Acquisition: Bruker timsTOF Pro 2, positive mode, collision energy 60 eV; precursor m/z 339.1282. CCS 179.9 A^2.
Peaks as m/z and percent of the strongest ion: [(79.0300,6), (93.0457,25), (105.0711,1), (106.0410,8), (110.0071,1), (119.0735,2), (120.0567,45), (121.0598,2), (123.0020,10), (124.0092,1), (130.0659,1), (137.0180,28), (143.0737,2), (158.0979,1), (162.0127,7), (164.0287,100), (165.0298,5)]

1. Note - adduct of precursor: [M+H]+
2. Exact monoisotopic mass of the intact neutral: 338.1201
3. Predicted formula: C18H18N4OS
4. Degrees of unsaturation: 12
5. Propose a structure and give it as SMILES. CCc1ccc(CC)c(NC(=O)c2cnc(-c3ncccn3)s2)c1
